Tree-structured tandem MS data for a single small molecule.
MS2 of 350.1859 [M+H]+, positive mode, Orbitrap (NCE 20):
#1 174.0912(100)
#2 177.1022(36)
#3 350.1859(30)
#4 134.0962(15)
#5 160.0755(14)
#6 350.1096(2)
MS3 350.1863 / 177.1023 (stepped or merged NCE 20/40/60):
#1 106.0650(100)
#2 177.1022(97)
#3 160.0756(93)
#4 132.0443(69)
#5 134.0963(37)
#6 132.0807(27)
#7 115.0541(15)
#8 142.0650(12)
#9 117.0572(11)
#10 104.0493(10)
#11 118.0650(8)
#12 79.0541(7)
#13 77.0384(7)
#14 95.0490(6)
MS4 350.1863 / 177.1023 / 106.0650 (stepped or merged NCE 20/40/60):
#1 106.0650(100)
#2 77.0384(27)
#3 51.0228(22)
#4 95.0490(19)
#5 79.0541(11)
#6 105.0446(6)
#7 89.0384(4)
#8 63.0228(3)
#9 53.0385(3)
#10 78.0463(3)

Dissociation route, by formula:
C21H24N3O2+, minus C11H11NO gives C10H13N2O+, minus C3H5NO gives C7H8N+
Formula: C21H23N3O2
Smiles: Cc1ccc(N2CC(NC(=O)N3CCCc4ccccc43)CC2=O)cc1
